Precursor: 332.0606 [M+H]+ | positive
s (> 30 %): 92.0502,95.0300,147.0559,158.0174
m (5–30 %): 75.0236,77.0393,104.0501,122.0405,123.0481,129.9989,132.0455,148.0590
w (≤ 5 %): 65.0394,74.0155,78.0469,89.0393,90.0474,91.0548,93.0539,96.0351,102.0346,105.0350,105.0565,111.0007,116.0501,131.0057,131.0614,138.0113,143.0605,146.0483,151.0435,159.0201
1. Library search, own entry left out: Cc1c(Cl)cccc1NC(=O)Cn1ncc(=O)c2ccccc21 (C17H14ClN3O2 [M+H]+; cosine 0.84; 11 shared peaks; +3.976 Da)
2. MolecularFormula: C16H11ClFN3O2
3. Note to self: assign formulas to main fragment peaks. 158.0174 C7H6ClFN+, 143.0605 C9H7N2+, 131.0057 C6H5ClF+, 129.9989 C6H4ClF+, 123.0481 C7H6FN+, 122.0405 C7H5FN+, 95.0300 C6H4F+
4. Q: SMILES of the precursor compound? O=C(Cn1ncc(=O)c2ccccc21)Nc1cc(F)ccc1Cl
5. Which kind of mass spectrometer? Bruker timsTOF Pro 2
6. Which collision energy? 60 eV
7. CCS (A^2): 176.3
